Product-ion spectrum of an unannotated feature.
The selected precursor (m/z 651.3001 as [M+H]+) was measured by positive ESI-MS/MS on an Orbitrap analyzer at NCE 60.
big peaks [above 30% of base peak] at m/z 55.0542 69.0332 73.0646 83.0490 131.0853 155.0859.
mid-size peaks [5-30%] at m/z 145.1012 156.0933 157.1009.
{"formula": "C33H46O13", "name": "Clerodendrin b acetate", "smiles": "C1(C2(C)C(C)CC(OC(C)=O)C3(COC(C)=O)C2CC(OC(C)=O)C(OC(=O)C(C)(CC)OC(C)=O)C32CO2)CC2C=COC2O1", "reported_from": "Volkameria inermis"}
